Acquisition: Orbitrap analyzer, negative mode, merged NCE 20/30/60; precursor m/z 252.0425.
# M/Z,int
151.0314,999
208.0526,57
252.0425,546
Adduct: [M-H]-
Candidate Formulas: C10H14ClF2NS (-2.3 ppm), C12H12ClNO3 (-3.1 ppm), C5H11F4N3O2S (-4.1 ppm), C7H9F2N3O5 (-4.9 ppm); 13 CHNOPSFCl formulas within 5 ppm
Formula: C12H12ClNO3
Precursor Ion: C12H11ClNO3-
Neutral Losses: CO2 (carbon dioxide) to 208.0526
Groups: carboxylic acid, lactam, benzene ring, aryl chloride
Smiles: CN1C(=O)CC(C(=O)O)C1c1cccc(Cl)c1
